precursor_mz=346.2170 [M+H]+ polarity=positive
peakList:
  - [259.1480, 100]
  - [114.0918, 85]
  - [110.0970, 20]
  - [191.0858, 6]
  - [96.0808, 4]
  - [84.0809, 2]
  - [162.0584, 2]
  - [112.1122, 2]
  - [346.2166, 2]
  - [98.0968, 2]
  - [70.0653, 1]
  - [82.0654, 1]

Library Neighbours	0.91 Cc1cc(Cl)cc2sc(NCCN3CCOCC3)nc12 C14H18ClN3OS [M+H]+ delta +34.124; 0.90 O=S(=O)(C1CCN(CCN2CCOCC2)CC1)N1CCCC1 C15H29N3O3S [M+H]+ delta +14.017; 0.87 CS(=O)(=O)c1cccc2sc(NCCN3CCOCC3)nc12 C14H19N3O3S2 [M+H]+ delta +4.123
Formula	C16H31N3O3S
Precursor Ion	C16H32N3O3S+
Neutral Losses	C4H9NO (morpholine) to 259.1480
Smiles	O=S(=O)(NC1CCCC1)C1CCCN(CCN2CCOCC2)C1
Instrument	Bruker timsTOF Pro 2
Collision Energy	40 eV
